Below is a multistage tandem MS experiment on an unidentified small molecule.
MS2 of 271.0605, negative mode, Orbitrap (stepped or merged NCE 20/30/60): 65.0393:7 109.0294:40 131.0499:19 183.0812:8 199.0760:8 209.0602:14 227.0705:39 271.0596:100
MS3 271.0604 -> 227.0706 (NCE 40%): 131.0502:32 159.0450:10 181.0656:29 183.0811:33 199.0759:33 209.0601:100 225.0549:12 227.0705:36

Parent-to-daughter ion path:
C15H11O5- -(CO2)-> C14H11O3-
1. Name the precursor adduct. [M-H]-
2. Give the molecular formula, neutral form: C15H12O5
3. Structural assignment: C1(c2c(O)cccc2O)OC(=O)c2cc(C)cc(O)c21
